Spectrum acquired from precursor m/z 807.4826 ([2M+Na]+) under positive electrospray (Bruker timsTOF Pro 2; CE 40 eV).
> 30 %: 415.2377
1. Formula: C25H32N2O2
